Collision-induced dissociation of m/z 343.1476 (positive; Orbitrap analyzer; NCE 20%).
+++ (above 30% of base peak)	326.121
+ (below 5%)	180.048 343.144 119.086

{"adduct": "[M+H]+", "neutral_mass": "342.1402", "candidate_formulas": "C19H22N2O2S (+0.4 ppm), C14H17F3N6O (-3.7 ppm), C12H19FN8OS (+4.9 ppm); 34 CHNOPSFCl formulas within 5 ppm", "formula": "C19H22N2O2S", "smiles": "c1cccc(C(CC)C(=O)Nc2sc3c(c2C(N)=O)CCCC3)c1"}
